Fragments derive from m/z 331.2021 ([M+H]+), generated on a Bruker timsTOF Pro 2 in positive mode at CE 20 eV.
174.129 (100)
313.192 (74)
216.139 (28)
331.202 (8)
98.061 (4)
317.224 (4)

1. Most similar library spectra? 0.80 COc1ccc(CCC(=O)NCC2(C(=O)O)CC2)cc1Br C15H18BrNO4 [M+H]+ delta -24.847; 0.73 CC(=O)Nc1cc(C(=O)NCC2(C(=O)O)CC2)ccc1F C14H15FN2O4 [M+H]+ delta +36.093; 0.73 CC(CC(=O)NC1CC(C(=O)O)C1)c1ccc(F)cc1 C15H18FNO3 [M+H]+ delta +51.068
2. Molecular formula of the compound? C19H26N2O3
3. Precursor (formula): C19H27N2O3+
4. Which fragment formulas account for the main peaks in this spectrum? 313.192 C19H25N2O2+; 216.139 C14H18NO+; 174.129 C12H16N+
5. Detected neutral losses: H2O (water) to 313.192
6. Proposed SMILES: C1CN(C(=O)CC2CCCC(=O)N2)CCC1c1ccccc1CO
